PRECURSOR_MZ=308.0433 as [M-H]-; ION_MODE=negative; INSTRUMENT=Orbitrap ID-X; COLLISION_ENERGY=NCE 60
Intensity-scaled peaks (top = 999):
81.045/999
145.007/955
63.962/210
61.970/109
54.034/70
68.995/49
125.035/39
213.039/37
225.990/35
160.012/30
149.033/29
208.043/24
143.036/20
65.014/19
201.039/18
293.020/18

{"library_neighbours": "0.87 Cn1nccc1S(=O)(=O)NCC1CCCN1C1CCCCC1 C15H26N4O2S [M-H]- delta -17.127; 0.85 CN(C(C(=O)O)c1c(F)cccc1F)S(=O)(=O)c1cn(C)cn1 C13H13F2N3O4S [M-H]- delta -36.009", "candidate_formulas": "C9H10F3N5O2S (-0.5 ppm), C10H14F2N3O2PS (-2.1 ppm), C13H15Cl2F2NO (+2.3 ppm), C8H17F2NO5S2 (-3.4 ppm); 31 CHNOPSFCl formulas within 5 ppm", "formula": "C9H10F3N5O2S", "groups": "sulfonamide, pyrazole, trifluoromethyl", "smiles": "Cn1cc(S(=O)(=O)Nc2cn(C)nc2C(F)(F)F)cn1", "name": "1-methyl-N-[1-methyl-3-(trifluoromethyl)-1H-pyrazol-4-yl]-1H-pyrazole-4-sulfonamide"}
